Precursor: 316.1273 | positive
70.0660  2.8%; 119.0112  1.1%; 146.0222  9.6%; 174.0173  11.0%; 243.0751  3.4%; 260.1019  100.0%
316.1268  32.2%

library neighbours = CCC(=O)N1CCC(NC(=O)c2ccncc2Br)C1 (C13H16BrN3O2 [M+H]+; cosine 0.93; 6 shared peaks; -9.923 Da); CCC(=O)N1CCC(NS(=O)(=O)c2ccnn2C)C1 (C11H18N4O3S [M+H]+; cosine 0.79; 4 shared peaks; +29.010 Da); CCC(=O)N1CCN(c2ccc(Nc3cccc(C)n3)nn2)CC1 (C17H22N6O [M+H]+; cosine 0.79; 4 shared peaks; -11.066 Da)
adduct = [M+H]+
formula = C14H16F3N3O2
precursor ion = C14H17F3N3O2+
fragments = 260.1019 C11H13F3N3O+, 174.0173 C7H3F3NO+, 146.0222 C6H3F3N+
smiles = CCC(=O)N1CCC(NC(=O)c2ccncc2C(F)(F)F)C1
instrument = Bruker timsTOF Pro 2
collision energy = 20/40/60 eV combined
ccs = 166.0
